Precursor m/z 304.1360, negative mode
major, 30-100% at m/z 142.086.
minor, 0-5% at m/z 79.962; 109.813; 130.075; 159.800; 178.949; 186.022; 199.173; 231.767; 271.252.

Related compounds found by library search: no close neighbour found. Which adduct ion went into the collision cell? [M-H]-. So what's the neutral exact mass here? 305.1427. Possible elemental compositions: C17H20FNO3 (+1.8 ppm), C7H21F2N7O2S (-4.2 ppm), C20H19NO2 (+5.6 ppm); 26 CHNOPSFCl formulas within 10 ppm. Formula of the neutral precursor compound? C17H20FNO3. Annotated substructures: carboxylic acid, amide, benzene ring, piperidine, aryl fluoride. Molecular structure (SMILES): O=C(O)CC1CCN(C(=O)CC=Cc2ccc(F)cc2)CC1. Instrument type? Bruker timsTOF Pro 2. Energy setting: 40 eV.
